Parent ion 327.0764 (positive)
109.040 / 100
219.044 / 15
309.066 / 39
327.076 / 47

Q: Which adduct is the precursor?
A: [M+H]+
Q: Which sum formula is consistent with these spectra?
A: C15H11ClN6O
Q: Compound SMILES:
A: Cc1cc(C(=O)Nc2ccn(-c3ccc(C#N)cc3Cl)n2)[nH]n1
Q: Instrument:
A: Bruker timsTOF Pro 2
Q: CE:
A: 20 eV
Q: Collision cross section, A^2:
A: 178.7
